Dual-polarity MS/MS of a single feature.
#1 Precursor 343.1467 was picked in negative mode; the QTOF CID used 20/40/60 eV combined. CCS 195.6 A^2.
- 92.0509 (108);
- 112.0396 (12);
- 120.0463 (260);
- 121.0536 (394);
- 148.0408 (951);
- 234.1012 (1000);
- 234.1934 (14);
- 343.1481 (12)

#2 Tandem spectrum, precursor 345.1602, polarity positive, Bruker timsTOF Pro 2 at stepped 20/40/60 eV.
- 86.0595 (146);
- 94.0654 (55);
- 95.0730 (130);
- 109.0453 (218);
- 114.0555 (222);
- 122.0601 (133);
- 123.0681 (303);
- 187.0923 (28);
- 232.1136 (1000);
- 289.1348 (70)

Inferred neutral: 344.1540 from 343.1467 as [M-H]-, 344.1529 from 345.1602 as [M+H]+
Q: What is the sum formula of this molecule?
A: C19H21FN2O3
Q: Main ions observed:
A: from the [M-H]- precursor, 234.1012 C12H14N2O3-, 148.0408 C8H6NO2-, 121.0536 C7H7NO-, 92.0509 C6H6N-
Q: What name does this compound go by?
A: N-[({4-[(3-fluorophenyl)methoxy]-2-methylphenyl}carbamoyl)methyl]propanamide
Q: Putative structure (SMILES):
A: CCC(=O)NCC(=O)Nc1ccc(OCc2cccc(F)c2)cc1C
